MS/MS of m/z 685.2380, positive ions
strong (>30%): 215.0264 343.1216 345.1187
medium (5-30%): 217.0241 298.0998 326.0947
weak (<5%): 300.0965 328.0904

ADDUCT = [2M+H]+
FORMULA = C19H19ClN2O2
GROUPS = amide, benzene ring, piperidine, aryl chloride
SMILES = NC(=O)C1CCN(C(=O)c2cc(-c3ccccc3)ccc2Cl)CC1
INSTRUMENT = Bruker timsTOF Pro 2
COLLISION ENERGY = 20/40/60 eV combined
CCS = 251.1
